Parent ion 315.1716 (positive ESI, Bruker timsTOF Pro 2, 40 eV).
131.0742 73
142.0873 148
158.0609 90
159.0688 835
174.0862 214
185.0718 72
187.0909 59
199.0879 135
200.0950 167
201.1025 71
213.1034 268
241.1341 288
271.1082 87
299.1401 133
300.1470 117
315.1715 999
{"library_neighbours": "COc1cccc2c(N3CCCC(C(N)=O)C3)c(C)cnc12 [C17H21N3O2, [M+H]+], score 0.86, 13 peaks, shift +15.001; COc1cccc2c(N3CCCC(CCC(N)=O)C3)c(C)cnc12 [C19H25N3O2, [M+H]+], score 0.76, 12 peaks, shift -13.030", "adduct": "[M+H]+", "candidate_formulas": "C16H27O4P (-1.2 ppm), C10H27ClN6OS (-3.9 ppm), C18H22N2O3 (+4.1 ppm); 36 CHNOPSFCl formulas within 10 ppm", "formula": "C18H22N2O3", "fragments": "241.1341 C15H17N2O+; 213.1034 C13H13N2O+; 159.0688 C10H9NO+", "smiles": "COc1cccc2c(N3CCC(CC(=O)O)CC3)c(C)cnc12"}
